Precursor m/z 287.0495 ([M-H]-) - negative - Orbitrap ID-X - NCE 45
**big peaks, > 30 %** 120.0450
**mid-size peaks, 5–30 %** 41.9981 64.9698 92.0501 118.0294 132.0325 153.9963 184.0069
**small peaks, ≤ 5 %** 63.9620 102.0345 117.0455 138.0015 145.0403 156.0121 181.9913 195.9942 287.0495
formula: C14H12N2O3S
fragments: 132.0325 C7H4N2O-, 120.0450 C7H6NO-, 118.0294 C7H4NO-, 64.9698 HO2S-, 41.9981 CNO-
groups: sulfonamide; urea; benzene ring
smiles: O=C1Nc2ccccc2S(=O)(=O)N1Cc1ccccc1
name: 2-benzyl-2H-1,2,4-benzothiadiazin-3(4H)-one 1,1-dioxide
